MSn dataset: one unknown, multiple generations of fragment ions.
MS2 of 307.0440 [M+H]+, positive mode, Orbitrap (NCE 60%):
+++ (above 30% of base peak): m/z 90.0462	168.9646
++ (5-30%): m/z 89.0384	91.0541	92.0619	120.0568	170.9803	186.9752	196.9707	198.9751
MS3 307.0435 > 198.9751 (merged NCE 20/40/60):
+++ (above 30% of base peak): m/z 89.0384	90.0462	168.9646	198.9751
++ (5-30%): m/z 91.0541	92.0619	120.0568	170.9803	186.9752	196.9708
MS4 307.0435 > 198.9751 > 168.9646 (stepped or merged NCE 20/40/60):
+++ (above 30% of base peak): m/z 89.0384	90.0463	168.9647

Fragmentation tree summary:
C14H16BrN2O+ -(C6H8N2)-> C8H8BrO+ -(CH2O)-> C7H6Br+
Question: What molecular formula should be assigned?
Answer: C14H15BrN2O
Question: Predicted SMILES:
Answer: COc1ccc(Br)cc1CNCc1ccncc1
